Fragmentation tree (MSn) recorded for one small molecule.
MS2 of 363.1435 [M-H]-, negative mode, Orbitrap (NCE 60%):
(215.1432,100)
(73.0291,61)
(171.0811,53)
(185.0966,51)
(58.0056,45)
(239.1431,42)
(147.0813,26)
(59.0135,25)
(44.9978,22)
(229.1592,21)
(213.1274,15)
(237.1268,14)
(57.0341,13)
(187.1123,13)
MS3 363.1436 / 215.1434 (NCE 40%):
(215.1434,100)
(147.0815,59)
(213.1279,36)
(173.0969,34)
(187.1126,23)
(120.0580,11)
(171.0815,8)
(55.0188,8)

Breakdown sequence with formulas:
C19H23O7-, minus C4H4O6 gives C15H19O-
Question: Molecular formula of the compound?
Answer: C19H24O7
Question: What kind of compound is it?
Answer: Lipids and lipid-like molecules > Prenol lipids > Diterpenoids
Question: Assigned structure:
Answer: C=C1CC23CC1CCC2C12OC(=O)C(C)(C(O)C(O)C1O)C2C3C(=O)O
Question: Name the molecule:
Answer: Gibberellin A79
